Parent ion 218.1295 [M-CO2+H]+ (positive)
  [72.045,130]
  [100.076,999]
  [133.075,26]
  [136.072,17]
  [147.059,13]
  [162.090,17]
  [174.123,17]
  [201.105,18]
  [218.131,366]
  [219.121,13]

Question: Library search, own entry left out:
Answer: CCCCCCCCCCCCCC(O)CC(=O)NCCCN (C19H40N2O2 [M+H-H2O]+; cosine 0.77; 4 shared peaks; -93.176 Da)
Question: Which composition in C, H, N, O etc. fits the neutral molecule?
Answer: C13H15N3O3
Question: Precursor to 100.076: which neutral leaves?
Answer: C7H6N2
Question: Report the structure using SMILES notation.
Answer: O=C(O)CCNC(=O)CCn1cnc2ccccc21
Question: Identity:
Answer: 3-[3-(1H-1,3-benzodiazol-1-yl)propanamido]propanoic acid
Question: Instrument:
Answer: Bruker timsTOF Pro 2
Question: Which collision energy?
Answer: 20 eV
Question: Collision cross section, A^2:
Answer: 147.3
